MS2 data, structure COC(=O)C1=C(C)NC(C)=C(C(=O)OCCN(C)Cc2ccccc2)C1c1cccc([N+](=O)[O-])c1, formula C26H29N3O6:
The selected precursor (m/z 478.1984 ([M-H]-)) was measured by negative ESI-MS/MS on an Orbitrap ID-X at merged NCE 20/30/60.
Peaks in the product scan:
over 30%: [478.197 [C26H28N3O6-], 122.024 [C6H4NO2-], 45.993 [NO2-]]
5 to 30%: [355.165 [C20H23N2O4-], 92.026, 313.082 [C16H13N2O5-], 224.071 [C14H10NO2-], 295.071 [C16H11N2O4-]]
